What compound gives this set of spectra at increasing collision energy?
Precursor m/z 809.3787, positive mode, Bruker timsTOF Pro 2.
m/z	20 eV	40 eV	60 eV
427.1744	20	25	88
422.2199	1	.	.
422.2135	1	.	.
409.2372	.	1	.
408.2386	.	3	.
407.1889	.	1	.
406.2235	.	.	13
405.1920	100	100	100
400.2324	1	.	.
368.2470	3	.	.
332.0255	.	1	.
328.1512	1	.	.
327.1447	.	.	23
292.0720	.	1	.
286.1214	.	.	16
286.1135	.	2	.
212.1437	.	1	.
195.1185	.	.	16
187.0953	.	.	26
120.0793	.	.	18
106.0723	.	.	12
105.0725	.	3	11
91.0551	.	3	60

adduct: [2M+H]+
fragments: 405.1920 C23H25N4O3+, 327.1447 C17H19N4O3+, 120.0793 C8H10N+, 91.0551 C7H7+
formula: C23H24N4O3
smiles: O=C(Cc1noc(C2CC(=O)N(Cc3ccccc3)C2)n1)NCCc1ccccc1
